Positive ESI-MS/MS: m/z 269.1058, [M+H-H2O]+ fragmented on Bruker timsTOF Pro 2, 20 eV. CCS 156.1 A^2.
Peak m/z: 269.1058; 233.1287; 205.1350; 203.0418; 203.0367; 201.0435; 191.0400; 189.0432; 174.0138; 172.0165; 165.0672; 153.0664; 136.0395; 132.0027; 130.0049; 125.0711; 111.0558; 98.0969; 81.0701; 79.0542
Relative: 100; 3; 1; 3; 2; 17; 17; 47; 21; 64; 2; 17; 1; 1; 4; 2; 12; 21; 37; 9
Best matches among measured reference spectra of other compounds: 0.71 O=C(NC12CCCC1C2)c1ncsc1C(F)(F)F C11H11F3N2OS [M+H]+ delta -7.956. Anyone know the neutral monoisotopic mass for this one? 286.1084. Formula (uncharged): C13H19ClN2O3. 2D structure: Cc1noc(Cl)c1CCC(=O)NCCC1(O)CCC1.
